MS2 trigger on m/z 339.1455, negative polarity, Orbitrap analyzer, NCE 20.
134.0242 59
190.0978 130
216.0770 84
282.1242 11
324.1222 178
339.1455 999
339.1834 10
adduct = [M-H]-
formula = C18H20N4O3
fragments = 324.1222 C17H16N4O3-; 216.0770 C11H10N3O2-; 190.0978 C10H12N3O-; 134.0242 C7H4NO2-
smiles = COc1ccc(NC(=O)Cn2c(C)cc(-c3nnc(C)o3)c2C)cc1
name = 2-[2,5-dimethyl-3-(5-methyl-1,3,4-oxadiazol-2-yl)-1H-pyrrol-1-yl]-N-(4-methoxyphenyl)acetamide
